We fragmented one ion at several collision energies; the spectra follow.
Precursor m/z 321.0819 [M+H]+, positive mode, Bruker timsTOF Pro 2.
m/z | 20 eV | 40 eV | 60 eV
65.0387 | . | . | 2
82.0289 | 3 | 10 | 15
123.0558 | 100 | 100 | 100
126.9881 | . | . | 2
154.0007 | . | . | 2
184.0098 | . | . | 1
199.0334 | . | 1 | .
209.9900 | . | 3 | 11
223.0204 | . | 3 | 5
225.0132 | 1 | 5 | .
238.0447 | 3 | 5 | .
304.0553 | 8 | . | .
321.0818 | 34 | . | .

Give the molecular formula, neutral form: C14H13FN4O2S
Name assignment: N-(6-fluoro-4-methoxy-1,3-benzothiazol-2-yl)-1,5-dimethyl-1H-pyrazole-4-carboxamide
Structure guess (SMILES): COc1cc(F)cc2sc(NC(=O)c3cnn(C)c3C)nc12
